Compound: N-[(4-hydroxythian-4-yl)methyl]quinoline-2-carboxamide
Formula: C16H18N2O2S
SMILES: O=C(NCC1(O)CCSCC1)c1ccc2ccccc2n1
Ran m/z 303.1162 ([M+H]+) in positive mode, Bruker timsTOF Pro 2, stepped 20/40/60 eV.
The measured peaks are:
77.039 201 C6H5+
79.054 256 C6H7+
85.011 77 C4H5S+
101.039 73
113.042 630 C6H9S+
128.050 999 C9H6N+
285.106 590 C16H17N2OS+
303.116 58 C16H19N2O2S+
CCS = 175.0
